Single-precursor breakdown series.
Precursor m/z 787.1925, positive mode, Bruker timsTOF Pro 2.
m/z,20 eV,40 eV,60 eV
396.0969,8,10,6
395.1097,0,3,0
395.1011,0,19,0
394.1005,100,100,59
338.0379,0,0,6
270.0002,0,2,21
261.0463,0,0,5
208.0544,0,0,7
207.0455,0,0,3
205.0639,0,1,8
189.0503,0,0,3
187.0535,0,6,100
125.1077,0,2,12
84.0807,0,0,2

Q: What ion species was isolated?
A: [2M+H]+
Q: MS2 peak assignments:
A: 270.0002 C9H8N3O3S2+, 187.0535 C7H11N2O2S+, 125.1077 C7H13N2+
Q: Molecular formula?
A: C16H19N5O3S2
Q: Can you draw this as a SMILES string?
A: COc1cccc(-c2nsc(NS(=O)(=O)c3cn(CC(C)C)cn3)n2)c1
